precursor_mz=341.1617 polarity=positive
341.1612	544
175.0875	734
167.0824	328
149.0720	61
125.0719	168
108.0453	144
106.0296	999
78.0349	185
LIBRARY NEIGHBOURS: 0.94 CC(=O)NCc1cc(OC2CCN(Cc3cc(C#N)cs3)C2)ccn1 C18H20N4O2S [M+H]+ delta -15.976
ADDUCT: [M+H]+
CANDIDATE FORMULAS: C12H26Cl2N6O (-0.3 ppm), C18H20N4O3 (+2.6 ppm), C11H25N4O6P (+9.6 ppm); 48 CHNOPSFCl formulas within 10 ppm
FORMULA: C18H20N4O3
FRAGMENTS: 175.0875 C10H11N2O+; 167.0824 C8H11N2O2+; 106.0296 C6H4NO+
GROUPS: amide; tertiary amine; nitrile; pyridine; pyrrolidine; furan
SMILES: CC(=O)NCc1cc(OC2CCN(Cc3ccc(C#N)o3)C2)ccn1
INSTRUMENT: Bruker timsTOF Pro 2
COLLISION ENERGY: 20/40/60 eV combined
CCS: 175.0
